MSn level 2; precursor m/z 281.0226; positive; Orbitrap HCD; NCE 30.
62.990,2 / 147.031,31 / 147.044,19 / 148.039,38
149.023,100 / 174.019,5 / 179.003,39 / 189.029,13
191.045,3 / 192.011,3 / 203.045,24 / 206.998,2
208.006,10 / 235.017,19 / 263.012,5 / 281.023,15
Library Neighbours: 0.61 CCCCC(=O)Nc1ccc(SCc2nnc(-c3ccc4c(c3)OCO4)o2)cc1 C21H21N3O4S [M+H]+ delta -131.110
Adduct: [M+H]+
Candidate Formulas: C11H8N2O5S (-0.2 ppm), C9H10F2N2O2S2 (+0.5 ppm), C8H12ClF3O3S (+1.9 ppm), C11H5F5O3 (-2.0 ppm), C10H6FN4O3P (-3.0 ppm); 29 CHNOPSFCl formulas within 5 ppm
Formula: C11H8N2O5S
Fragments: 263.012 C11H7N2O4S+, 235.017 C10H7N2O3S+, 189.029 C9H5N2O3+, 174.019 C9H4NO3+
Smiles: O=C(O)CSc1nnc(-c2ccc3c(c2)OCO3)o1
